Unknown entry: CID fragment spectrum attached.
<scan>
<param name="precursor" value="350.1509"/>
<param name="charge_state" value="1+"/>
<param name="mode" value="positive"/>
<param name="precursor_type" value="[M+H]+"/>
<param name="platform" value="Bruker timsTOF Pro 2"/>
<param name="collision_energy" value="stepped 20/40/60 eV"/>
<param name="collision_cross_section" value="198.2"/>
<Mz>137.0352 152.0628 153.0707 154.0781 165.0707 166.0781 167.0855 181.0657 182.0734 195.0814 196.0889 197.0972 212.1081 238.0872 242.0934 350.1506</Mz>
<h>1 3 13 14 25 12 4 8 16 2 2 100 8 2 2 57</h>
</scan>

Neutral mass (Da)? 349.1426
Proposed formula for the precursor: C20H20N3O3+
What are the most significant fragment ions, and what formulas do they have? 197.0972 C14H13O+; 182.0734 C11H8N3+; 165.0707 C13H9+
Any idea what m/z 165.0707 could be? C13H9+
Determine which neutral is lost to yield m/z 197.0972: C6H7N3O2
Proposed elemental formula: C20H19N3O3
What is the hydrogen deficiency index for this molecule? 13
Substructures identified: amide; methoxy; benzene ring
Annotated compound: N-[(4-methoxyphenyl)(phenyl)methyl]-1-methyl-6-oxo-1,6-dihydropyridazine-3-carboxamide
Molecular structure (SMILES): COc1ccc(C(NC(=O)c2ccc(=O)n(C)n2)c2ccccc2)cc1
